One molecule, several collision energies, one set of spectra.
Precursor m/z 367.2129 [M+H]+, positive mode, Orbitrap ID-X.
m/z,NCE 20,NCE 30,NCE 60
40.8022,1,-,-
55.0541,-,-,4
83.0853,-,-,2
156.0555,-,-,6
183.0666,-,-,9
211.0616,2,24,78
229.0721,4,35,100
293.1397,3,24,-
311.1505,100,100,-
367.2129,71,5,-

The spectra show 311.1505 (C17H19N4O2+) as the strongest signal at low energy, with 229.0721 (C11H9N4O2+) taking its place at high energy.
1. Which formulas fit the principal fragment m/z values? 311.1505 C17H19N4O2+, 293.1397 C17H17N4O+, 229.0721 C11H9N4O2+, 211.0616 C11H7N4O+
2. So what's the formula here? C21H26N4O2
3. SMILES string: CCC(C)OC(=O)c1c(N)n(C2CCCCC2)c2nc3ccccc3nc12
